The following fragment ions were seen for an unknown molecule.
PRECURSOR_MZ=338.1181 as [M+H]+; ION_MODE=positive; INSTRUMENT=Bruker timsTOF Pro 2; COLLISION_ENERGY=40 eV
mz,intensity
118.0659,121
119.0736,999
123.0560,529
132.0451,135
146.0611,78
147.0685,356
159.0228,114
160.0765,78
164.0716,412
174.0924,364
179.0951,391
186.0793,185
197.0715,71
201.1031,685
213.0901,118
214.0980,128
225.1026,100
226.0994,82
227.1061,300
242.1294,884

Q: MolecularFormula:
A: C15H19N3O4S
Q: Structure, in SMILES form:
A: COC(=O)c1cccc(CC)c1NS(=O)(=O)c1cn(C)c(C)n1
